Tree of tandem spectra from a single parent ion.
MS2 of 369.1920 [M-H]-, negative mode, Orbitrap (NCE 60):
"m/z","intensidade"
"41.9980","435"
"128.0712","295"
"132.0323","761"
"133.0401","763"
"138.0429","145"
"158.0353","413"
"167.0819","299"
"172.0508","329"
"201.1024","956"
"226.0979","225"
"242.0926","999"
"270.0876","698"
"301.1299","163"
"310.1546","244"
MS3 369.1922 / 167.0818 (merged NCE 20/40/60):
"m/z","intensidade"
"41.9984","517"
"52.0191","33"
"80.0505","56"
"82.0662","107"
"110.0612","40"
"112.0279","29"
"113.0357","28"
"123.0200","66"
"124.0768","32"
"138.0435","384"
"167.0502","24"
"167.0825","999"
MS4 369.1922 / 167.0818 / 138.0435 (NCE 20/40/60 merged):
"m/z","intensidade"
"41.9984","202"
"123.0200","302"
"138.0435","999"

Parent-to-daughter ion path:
C20H25N4O3-, minus C12H14N2O gives C8H11N2O2-, minus C2H5 gives C6H6N2O2-
Q: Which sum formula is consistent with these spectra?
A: C20H26N4O3
Q: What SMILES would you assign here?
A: CNC(=O)C1CCCCN1C(=O)c1ccc2c(c1)[nH]c(=O)n2C1CCCC1
